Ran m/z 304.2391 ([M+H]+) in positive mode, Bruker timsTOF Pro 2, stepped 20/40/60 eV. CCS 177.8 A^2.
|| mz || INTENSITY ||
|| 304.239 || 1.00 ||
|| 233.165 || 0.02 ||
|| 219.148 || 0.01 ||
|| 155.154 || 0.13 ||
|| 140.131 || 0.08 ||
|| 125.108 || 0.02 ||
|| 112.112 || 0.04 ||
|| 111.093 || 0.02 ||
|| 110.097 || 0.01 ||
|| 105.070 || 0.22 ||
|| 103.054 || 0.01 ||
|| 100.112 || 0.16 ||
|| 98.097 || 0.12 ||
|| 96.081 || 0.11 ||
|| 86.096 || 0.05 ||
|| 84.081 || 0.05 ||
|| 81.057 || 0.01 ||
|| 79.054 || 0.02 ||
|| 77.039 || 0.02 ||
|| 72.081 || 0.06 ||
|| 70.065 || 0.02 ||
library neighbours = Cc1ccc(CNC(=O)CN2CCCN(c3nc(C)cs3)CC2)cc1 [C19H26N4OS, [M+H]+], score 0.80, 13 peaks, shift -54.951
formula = C18H29N3O
smiles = CCN1CCCN(CC(=O)NCc2cccc(C)c2)C(C)C1
